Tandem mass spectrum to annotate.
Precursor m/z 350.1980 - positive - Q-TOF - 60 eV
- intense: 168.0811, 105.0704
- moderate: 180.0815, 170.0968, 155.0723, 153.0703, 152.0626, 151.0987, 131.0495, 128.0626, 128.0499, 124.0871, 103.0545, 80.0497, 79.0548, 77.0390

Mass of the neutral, [M+H]+ basis: 350.1980 - 1.0073 = 349.1907 Da
Mass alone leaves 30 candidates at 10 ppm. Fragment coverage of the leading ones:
C20H23N5O +1.3 ppm, 98%
C17H24FN5O2 -1.9 ppm, 91%
C17H27N5OS -8.3 ppm, 91%
Final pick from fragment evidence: C20H23N5O, at +1.3 ppm, RDBE 12.
The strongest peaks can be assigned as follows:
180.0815 C13H10N+, loss of C7H14N4O
170.0968 C12H12N+, loss of C8H12N4O
168.0811 C12H10N+, loss of C8H14N4O
105.0704 C8H9+, loss of C12H15N5O
103.0545 C8H7+, loss of C12H17N5O
79.0548 C6H7+, loss of C14H17N5O
77.0390 C6H5+, loss of C14H19N5O; phenyl
Fragment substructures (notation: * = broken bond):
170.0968 *c1cccn1CCc1ccccc1
168.0811 *c1cccn1CCc1ccccc1
105.0704 *CCc1ccccc1
103.0545 *CCc1ccccc1
Match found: C20H23N5O / c1cc(C(=O)N2CCn3c(CC)nnc3C2)n(CCc2ccccc2)c1
